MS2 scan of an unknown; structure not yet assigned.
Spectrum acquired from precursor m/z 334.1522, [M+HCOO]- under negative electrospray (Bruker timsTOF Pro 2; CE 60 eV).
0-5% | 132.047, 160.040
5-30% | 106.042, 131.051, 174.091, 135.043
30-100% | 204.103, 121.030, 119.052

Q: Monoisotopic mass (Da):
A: 289.1539
Q: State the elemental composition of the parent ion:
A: C15H20N5O4-
Q: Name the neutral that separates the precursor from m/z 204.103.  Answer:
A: C3H6N4O2
Q: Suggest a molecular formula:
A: C14H19N5O2
Q: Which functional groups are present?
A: phenol; tertiary amine; benzene ring; morpholine
Q: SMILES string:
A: CC(c1nnnn1C)N1CCOC(c2cccc(O)c2)C1
